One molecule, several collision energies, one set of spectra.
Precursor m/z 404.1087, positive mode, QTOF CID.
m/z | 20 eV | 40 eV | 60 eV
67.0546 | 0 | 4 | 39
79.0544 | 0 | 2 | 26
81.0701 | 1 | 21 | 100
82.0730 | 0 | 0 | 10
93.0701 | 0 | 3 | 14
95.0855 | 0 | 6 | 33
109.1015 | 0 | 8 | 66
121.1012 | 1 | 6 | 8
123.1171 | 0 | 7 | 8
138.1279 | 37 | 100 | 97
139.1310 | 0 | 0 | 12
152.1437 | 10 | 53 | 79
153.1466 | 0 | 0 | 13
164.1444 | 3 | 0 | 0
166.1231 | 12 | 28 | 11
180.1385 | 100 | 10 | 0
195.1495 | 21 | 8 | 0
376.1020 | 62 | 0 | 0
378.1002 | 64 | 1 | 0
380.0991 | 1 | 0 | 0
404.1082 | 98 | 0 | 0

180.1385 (C11H18NO+) is most intense at low collision energy but is overtaken by 81.0701 (C6H9+) at high collision energy.
How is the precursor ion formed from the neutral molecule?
[M+H]+
What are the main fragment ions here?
180.1385 C11H18NO+; 166.1231 C10H16NO+; 152.1437 C10H18N+; 138.1279 C9H16N+; 109.1015 C8H13+; 95.0855 C7H11+; 93.0701 C7H9+; 81.0701 C6H9+
Molecular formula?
C18H22BrN5O
Molecule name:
2-[5-(4-bromophenyl)-2H-1,2,3,4-tetrazol-2-yl]-1-(decahydroisoquinolin-2-yl)ethan-1-one
Which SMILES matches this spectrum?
n1nn(CC(=O)N2CCC3CCCCC3C2)nc1-c1ccc(Br)cc1
